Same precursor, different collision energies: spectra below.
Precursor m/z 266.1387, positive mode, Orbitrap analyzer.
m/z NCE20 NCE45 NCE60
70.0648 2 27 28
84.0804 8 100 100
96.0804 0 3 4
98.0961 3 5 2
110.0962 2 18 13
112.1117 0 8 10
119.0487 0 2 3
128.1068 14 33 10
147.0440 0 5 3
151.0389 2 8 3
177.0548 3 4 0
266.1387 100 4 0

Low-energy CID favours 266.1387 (C14H20NO4+), whereas high-energy CID favours 84.0804 (C5H10N+).
Adduct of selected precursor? [M+H]+. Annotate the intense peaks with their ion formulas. 128.1068 C7H14NO+; 110.0962 C7H12N+; 84.0804 C5H10N+; 70.0648 C4H8N+. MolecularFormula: C14H19NO4. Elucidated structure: c1c(OCC(O)CN2CCCC2)ccc2c1OCO2.
